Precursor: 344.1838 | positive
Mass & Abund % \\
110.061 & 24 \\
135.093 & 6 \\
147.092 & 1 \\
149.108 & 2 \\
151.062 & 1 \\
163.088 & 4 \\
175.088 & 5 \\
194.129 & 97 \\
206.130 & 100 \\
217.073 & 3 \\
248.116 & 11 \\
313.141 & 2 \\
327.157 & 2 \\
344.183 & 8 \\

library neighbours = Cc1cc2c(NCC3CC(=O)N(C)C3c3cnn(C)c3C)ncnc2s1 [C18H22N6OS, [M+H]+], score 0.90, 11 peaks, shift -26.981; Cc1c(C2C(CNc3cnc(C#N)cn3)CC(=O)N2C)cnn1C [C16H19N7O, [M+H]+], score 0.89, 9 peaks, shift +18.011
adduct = [M+H]+
candidate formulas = C13H22FN7O3 (-0.9 ppm), C16H21N7O2 (+2.5 ppm), C11H27FN5O4P (-5.7 ppm), C13H27F2N3O3S (+7.0 ppm), C16H23F6N (+8.9 ppm); 41 CHNOPSFCl formulas within 10 ppm
formula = C16H21N7O2
precursor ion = C16H22N7O2+
smiles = n1c(NCC2CC(=O)N(C)C2c2cnn(C)c2C)cncc1C(N)=O
instrument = Bruker timsTOF Pro 2
collision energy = 20 eV
ccs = 180.0
